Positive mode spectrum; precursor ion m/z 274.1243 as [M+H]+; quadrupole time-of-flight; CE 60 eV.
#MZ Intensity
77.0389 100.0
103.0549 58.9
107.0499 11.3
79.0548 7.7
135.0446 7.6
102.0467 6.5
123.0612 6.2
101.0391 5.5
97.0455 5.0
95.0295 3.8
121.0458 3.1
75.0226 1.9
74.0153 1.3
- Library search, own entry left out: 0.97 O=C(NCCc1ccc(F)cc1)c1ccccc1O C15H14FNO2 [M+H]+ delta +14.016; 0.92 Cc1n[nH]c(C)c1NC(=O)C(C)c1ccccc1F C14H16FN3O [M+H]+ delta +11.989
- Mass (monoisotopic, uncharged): 273.1165
- Based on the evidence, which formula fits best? C16H16FNO2
- Predicted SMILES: c1cc(O)c(C(=O)NCCc2ccc(F)cc2)cc1C
